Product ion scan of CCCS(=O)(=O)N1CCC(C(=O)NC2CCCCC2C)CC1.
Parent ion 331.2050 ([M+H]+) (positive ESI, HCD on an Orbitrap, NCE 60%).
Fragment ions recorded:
**High (over 30%)** 55.054 [C4H7+], 84.080 [C5H10N+], 136.042 [C4H10NO2S+]
**Mid (5 to 30%)** 41.038 [C3H5+], 43.054 [C3H7+], 56.049 [C3H6N+], 69.069 [C5H9+], 82.065 [C5H8N+], 83.072 [C5H9N+], 97.101 [C7H13+], 148.042 [C5H10NO2S+], 190.089 [C8H16NO2S+]
**Low (up to 5%)** 70.065 [C4H8N+], 86.060 [C4H8NO+], 112.021 [C5H6NS+], 112.075 [C6H10NO+], 114.127 [C7H16N+], 126.127 [C8H16N+]
